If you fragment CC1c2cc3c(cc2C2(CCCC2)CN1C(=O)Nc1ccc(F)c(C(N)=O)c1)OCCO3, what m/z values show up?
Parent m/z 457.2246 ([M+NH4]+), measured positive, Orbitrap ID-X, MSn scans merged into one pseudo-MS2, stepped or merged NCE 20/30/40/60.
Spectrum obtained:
Tall at m/z 149.060 [C9H9O2+]	163.075 [C10H11O2+].
Medium at m/z 44.049 [C2H6N+]	51.023 [C4H3+]	65.039 [C5H5+]	77.039 [C6H5+]	81.070 [C6H9+]	91.054 [C7H7+]	217.122 [C14H17O2+]	243.138 [C16H19O2+]	260.164 [C16H22NO2+]	440.198 [C24H27FN3O4+].
